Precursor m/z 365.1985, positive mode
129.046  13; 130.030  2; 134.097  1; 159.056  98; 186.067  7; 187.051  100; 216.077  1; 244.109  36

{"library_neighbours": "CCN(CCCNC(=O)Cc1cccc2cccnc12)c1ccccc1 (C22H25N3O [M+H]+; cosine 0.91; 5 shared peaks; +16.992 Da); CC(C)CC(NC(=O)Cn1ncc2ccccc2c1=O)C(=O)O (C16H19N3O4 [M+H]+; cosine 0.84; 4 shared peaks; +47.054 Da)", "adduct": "[M+H]+", "candidate_formulas": "C21H24N4O2 (+3.6 ppm), C16H30FN2O4P (-4.1 ppm), C18H28N4O2S (-5.7 ppm), C16H25ClN8 (+5.9 ppm); 45 CHNOPSFCl formulas within 10 ppm", "formula": "C21H24N4O2", "rdbe": "12", "smiles": "CCN(CCCNC(=O)Cn1cnc2ccccc2c1=O)c1ccccc1", "instrument": "Bruker timsTOF Pro 2", "collision_energy": "40 eV", "ccs": "183.1"}
